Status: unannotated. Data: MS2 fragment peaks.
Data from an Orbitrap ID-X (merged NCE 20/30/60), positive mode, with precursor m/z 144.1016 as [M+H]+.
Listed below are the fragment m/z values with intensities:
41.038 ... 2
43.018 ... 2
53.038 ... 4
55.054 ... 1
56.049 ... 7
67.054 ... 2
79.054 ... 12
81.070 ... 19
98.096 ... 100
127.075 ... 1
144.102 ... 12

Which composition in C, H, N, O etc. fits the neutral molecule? C7H13NO2. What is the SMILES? C1(N)(C(=O)O)CCCCC1.
